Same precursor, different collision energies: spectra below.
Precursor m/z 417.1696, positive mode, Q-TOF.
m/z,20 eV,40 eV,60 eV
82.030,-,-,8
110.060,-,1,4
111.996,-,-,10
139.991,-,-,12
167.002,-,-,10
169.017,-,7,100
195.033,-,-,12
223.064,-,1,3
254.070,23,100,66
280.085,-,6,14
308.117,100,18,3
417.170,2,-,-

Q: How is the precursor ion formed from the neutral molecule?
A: [M+H]+
Q: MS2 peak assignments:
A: 280.085 C13H15ClN3O2+, 254.070 C11H13ClN3O2+, 195.033 C9H8ClN2O+, 169.017 C7H6ClN2O+, 139.991 C6H3ClNO+
Q: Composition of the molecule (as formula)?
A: C21H25ClN4O3
Q: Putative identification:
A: 4-(5-chloro-6-{4-[(4-methylpyridin-2-yl)oxy]piperidin-1-yl}pyridine-3-carbonyl)morpholine
Q: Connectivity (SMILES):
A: c1(N2CCC(Oc3cc(C)ccn3)CC2)ncc(C(=O)N2CCOCC2)cc1Cl
